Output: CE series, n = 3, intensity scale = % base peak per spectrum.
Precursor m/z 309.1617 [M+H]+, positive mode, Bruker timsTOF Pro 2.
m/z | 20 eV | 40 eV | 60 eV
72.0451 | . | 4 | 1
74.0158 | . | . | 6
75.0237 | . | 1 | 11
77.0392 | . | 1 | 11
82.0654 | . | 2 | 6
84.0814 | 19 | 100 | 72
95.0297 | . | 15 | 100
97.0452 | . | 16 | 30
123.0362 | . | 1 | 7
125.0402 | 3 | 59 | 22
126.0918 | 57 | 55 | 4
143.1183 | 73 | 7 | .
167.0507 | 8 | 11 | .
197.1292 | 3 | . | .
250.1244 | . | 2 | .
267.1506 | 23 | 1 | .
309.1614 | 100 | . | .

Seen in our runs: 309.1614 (C16H22FN2O3+) tops the low-energy scan, 95.0297 (C6H4F+) tops the high-energy scan.
- Major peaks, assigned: 267.1506 C14H20FN2O2+; 167.0507 C9H8FO2+; 143.1183 C7H15N2O+; 126.0918 C7H12NO+; 125.0402 C7H6FO+; 97.0452 C6H6F+; 95.0297 C6H4F+; 84.0814 C5H10N+
- Formula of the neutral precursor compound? C16H21FN2O3
- Name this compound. N-(1-acetylpiperidin-4-yl)-3-(4-fluorophenoxy)propanamide
- Compound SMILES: O=C(C)N1CCC(NC(=O)CCOc2ccc(F)cc2)CC1
